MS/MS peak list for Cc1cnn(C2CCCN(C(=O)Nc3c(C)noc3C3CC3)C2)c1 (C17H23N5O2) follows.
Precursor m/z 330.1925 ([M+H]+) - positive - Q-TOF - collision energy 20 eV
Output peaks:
mzs: [84.0818, 165.0665, 166.1345, 192.1140, 230.1297, 248.1401, 287.1877, 312.1828, 330.1930]
intensities: [184, 335, 570, 1000, 48, 53, 26, 49, 220]
assignment: ["C5H10N+", "C8H9N2O2+", "C9H16N3+", "C10H14N3O+", "C13H16N3O+", "C13H18N3O2+", null, "C17H22N5O+", "C17H24N5O2+"]
